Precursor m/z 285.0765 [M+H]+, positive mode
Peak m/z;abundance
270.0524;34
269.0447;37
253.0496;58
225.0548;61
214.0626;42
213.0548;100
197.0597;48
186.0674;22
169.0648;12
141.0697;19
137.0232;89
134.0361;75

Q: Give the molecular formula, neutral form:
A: C16H12O5
Q: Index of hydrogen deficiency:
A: 11
Q: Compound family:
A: Phenylpropanoids and polyketides / Isoflavonoids
Q: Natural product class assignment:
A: Shikimates and Phenylpropanoids > Isoflavonoids > Isoflavones
Q: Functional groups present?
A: phenol, methoxy, benzene ring
Q: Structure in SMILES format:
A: COc1cc(-c2coc3cc(O)ccc3c2=O)ccc1O
Q: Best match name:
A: 3'-Methoxydaidzein
Q: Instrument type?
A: Orbitrap ID-X
Q: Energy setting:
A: 60% (normalized)
